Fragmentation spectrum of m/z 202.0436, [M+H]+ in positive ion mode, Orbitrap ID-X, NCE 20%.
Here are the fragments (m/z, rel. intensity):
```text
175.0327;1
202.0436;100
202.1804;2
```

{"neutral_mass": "201.0361", "formula": "C10H7N3S", "rdbe": "9", "name": "thiabendazole", "smiles": "c1ccc2[nH]c(-c3cscn3)nc2c1"}
